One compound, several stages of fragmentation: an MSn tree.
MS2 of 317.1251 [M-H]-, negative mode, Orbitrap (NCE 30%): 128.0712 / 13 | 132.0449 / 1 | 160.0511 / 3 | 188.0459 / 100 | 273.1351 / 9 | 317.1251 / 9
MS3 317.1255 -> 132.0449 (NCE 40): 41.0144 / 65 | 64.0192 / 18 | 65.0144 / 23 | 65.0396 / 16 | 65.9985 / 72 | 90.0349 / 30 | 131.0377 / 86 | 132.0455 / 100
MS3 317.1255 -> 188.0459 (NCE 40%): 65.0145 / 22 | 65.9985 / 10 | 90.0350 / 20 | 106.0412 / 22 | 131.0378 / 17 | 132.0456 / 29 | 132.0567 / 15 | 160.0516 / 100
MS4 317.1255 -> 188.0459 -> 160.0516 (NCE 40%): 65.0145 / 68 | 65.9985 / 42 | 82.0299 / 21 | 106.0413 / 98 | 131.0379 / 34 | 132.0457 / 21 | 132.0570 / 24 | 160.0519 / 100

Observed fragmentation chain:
C15H17N4O4- -(C7H11N3O3)-> C8H6NO-
C15H17N4O4- -(C6H11NO2)-> C9H6N3O2- -(CO)-> C8H6N3O-
Identify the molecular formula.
C15H18N4O4
Structure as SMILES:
Cc1nc2cc[nH]n2c(=O)c1CC(=O)N1CCCC(C(=O)O)C1
